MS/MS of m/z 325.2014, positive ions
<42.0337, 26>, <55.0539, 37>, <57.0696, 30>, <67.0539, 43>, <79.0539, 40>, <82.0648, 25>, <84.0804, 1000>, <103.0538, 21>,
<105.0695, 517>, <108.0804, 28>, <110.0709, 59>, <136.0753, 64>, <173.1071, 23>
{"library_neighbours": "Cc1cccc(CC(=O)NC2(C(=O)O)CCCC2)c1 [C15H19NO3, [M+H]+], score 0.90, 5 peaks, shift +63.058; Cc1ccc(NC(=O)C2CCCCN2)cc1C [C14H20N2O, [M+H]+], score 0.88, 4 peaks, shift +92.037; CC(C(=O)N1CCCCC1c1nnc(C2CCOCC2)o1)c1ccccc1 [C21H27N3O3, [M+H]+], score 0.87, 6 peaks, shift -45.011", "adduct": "[M+H]+", "formula": "C19H24N4O", "fragments": "136.0753 C8H10NO+, 110.0709 C5H8N3+, 105.0695 C8H9+, 84.0804 C5H10N+, 67.0539 C5H7+", "diagnostic_ions": "57.0696 = butyl cation", "smiles": "CC=Cc1cn(C2CN(C(=O)C(C)c3ccccc3)CC2C)nn1", "name": "(2R)-1-[(3RS,4RS)-3-methyl-4-[4-(prop-1-en-1-yl)-1H-1,2,3-triazol-1-yl]pyrrolidin-1-yl]-2-phenylpropan-1-one", "instrument": "Orbitrap ID-X", "collision_energy": "60% (normalized)"}
